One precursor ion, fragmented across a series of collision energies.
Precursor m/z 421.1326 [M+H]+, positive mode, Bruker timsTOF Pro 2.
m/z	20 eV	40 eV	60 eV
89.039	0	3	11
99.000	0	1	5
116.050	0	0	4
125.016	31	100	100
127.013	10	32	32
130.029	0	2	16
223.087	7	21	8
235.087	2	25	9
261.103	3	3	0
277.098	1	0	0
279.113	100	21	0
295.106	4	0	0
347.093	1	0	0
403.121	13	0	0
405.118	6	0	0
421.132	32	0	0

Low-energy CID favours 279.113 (C17H15N2O2+), whereas high-energy CID favours 125.016 (C7H6Cl+).
FRAGMENTS: 403.121 C24H20ClN2O2+, 279.113 C17H15N2O2+, 235.087 C15H11N2O+, 223.087 C14H11N2O+, 130.029 C8H4NO+, 125.016 C7H6Cl+, 89.039 C7H5+
FORMULA: C24H21ClN2O3
SMILES: O=c1c2ccccc2c(-c2ccccc2)nn1CC(O)COCc1ccccc1Cl
